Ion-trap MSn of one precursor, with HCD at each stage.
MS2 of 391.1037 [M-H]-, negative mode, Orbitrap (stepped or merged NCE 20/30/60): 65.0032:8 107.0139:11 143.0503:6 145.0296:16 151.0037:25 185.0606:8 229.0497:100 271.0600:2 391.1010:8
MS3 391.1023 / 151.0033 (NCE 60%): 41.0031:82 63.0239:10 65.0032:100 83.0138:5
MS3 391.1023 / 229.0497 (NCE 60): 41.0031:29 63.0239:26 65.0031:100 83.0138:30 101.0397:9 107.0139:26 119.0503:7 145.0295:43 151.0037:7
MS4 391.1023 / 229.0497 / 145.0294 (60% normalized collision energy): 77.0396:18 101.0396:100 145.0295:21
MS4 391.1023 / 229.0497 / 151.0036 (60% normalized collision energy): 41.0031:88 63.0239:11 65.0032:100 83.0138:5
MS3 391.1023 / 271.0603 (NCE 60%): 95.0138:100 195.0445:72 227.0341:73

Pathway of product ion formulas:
C19H19O9-, minus C12H16O5 gives C7H3O4-
C19H19O9-, minus C6H10O5 gives C13H9O4-, minus C6H6 gives C7H3O4-
C19H19O9-, minus C4H8O4 gives C15H11O5-
Deduce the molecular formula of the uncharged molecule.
C19H20O9
Which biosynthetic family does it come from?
Polyketides > Phloroglucinols > Acyl phloroglucinols
Assigned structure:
C(O)C1OC(Oc2cc(O)cc(O)c2C(=O)c2ccccc2)C(O)C(O)C1O
Q: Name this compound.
garcimangosone D
In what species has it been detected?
Asemeia floribunda, Hypericum thasium, Hypericum sampsonii
